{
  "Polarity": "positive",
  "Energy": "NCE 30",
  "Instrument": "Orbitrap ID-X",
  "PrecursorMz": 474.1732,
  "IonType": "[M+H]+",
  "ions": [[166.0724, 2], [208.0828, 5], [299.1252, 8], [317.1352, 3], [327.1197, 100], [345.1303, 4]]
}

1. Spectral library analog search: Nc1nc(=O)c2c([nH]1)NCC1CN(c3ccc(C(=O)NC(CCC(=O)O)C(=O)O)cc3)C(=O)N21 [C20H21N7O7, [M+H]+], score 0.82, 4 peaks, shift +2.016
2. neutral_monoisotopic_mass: 473.1659
3. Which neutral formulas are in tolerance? C20H23N7O7 (+0.1 ppm), C18H31ClF3N5S2 (-0.5 ppm), C21H29F6NS2 (+2.9 ppm), C22H32ClNO6S (+4.3 ppm), C20H34ClF2NO3S2 (+4.8 ppm); 131 CHNOPSFCl formulas within 5 ppm
4. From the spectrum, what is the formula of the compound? C20H23N7O7
5. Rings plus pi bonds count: 13
6. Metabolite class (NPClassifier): Alkaloids / Pseudoalkaloids
7. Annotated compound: Calcium levofolinate
8. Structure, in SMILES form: Nc1nc(=O)c2c([nH]1)NCC(CNc1ccc(C(=O)NC(CCC(=O)O)C(=O)O)cc1)N2C=O
